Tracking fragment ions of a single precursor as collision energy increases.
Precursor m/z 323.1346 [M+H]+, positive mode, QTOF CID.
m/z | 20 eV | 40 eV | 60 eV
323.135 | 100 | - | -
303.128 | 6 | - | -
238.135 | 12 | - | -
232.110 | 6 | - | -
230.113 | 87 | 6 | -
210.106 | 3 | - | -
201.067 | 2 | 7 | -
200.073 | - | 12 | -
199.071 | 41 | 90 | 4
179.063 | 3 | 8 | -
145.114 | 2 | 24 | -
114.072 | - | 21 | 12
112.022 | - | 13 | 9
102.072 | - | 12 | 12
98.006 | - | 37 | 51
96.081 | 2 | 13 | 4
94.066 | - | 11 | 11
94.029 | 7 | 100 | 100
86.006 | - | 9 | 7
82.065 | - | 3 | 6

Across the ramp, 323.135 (C15H20FN4OS+) is the base peak at the low end and 94.029 (C5H4NO+) at the high end.
Proposed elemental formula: C15H19FN4OS. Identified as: N-{[(2S,4S)-4-fluoro-1-[(1,3-thiazol-2-yl)methyl]pyrrolidin-2-yl]methyl}-N-methyl-1H-pyrrole-3-carboxamide. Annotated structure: CN(CC1CC(F)CN1Cc1nccs1)C(=O)c1cc[nH]c1.
